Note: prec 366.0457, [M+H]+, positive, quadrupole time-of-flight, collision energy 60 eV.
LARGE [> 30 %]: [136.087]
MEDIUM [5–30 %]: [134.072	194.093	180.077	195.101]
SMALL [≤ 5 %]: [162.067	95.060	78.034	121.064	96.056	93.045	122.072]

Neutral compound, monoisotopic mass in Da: 365.0375. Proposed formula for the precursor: C15H17BrN3O3+. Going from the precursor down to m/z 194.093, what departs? C6H5BrO. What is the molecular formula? C15H16BrN3O3. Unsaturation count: 9. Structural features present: ester; methoxy; benzene ring; aryl bromide. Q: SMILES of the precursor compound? COC(=O)C1CCn2c(COc3ccc(Br)cc3)nnc2C1.
